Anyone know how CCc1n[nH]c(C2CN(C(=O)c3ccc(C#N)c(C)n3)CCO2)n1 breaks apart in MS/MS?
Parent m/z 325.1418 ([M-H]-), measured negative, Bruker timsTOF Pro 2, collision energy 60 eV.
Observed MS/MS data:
tall: 95.049,110.072 [C5H8N3-],117.045 [C7H5N2-],131.062 [C8H7N2-]
medium: 107.050,117.051,122.072 [C6H8N3-],124.051 [C5H6N3O-],133.040 [C7H5N2O-],135.068 [C6H7N4-],136.051 [C6H6N3O-],156.057 [C9H6N3-],158.075,168.057 [C10H6N3-],225.102,238.111 [C13H12N5-]
short: 96.058 [C4H6N3-],136.088 [C7H10N3-]
Collision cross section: 178.1
